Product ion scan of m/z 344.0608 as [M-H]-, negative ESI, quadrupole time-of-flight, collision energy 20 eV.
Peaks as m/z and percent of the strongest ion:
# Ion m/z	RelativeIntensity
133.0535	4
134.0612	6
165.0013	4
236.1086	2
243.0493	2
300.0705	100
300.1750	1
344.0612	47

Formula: C17H15NO5S
Smiles: CN(C(=O)c1ccc(C(=O)O)cc1)C1CS(=O)(=O)c2ccccc21
Name: 4-[(1,1-dioxo-2,3-dihydro-1lambda6-benzothiophen-3-yl)(methyl)carbamoyl]benzoic acid
